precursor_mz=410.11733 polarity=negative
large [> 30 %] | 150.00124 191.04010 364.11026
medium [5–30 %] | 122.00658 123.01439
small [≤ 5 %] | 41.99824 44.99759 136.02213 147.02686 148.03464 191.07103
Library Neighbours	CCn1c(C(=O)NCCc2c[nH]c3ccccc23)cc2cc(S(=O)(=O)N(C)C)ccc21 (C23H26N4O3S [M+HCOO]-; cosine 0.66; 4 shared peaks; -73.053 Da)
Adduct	[M+HCOO]-
Candidate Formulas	C12H23N5O4S2 (-0.1 ppm), C10H25FN3O6PS (+1.5 ppm), C20H19N3O2S (-1.8 ppm), C12H27Cl2FN3O2P (-2.9 ppm); 51 CHNOPSFCl formulas within 5 ppm
Formula	C20H19N3O2S
Precursor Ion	C21H20N3O4S-
Fragments	364.11026 C20H18N3O2S-, 150.00124 C7H4NOS-, 123.01439 C6H5NS-, 122.00658 C6H4NS-, 41.99824 CNO-
Neutral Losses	CH2O2 (formic acid from the adduct) to 364.11026
Class	Benzenoids > Benzene and substituted derivatives > Anilides
Name	N-[4-({[5-(2-METHYLPHENYL)-1,3,4-OXADIAZOL-2-YL]METHYL}SULFANYL)PHENYL]CYCLOPROPANECARBOXAMIDE
Smiles	Cc1ccccc1-c1nnc(CSc2ccc(NC(=O)C3CC3)cc2)o1
Instrument	Orbitrap ID-X, MSn scans merged into one pseudo-MS2
Collision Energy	merged NCE 15/20/40/60
